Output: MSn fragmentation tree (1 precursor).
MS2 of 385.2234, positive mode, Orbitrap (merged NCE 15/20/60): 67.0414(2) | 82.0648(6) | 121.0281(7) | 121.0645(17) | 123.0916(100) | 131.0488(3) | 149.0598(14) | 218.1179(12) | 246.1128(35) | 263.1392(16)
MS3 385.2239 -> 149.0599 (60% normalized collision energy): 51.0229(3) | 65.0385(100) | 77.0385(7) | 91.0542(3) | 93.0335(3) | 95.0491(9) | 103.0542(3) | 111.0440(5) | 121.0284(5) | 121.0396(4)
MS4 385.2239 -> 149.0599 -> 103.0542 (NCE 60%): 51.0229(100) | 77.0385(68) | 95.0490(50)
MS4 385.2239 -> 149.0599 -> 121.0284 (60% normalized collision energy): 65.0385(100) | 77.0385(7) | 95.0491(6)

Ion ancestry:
C21H29N4O3+ -(C12H20N4O)-> C9H9O2+ -(CH2O2)-> C8H7+
C21H29N4O3+ -(C12H20N4O)-> C9H9O2+ -(C2H4)-> C7H5O2+
Adduct: [M+H]+
Formula: C21H28N4O3
Smiles: CCOc1ccccc1C(=O)N1CCCC1C(=O)NC(C)c1cn(C)nc1C
